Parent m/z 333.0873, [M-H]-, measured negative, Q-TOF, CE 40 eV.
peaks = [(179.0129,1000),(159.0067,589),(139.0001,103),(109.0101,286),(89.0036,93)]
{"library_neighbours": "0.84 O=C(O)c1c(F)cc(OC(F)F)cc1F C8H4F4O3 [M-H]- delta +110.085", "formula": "C14H14F4N2O3", "fragments": "179.0129 C7H3F4O-, 159.0067 C7H2F3O-, 109.0101 C6H2FO-", "groups": "amide; lactam; benzene ring; aryl fluoride", "smiles": "N(CC1CCCC(=O)N1)C(=O)c1c(F)cc(OC(F)F)cc1F"}
